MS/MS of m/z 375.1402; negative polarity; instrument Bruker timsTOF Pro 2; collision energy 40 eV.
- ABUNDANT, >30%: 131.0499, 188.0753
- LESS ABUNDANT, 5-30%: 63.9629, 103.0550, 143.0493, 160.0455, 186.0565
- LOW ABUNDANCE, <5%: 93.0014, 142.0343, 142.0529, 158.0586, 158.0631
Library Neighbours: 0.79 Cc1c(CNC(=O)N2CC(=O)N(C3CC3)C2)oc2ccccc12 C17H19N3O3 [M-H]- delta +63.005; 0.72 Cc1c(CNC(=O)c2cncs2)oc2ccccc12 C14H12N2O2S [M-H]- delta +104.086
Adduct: [M-H]-
Neutral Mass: 376.1457
Candidate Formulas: C19H22ClFN4O (+2.3 ppm), C19H24N2O4S (+4.8 ppm), C17H26F2N2OS2 (+5.4 ppm); 111 CHNOPSFCl formulas within 10 ppm
Formula: C19H24N2O4S
Groups: sulfone; urea; benzene ring; piperidine; furan
Smiles: C(NC(=O)N1CCCC2(CCS(=O)(=O)C2)C1)c1oc2ccccc2c1C
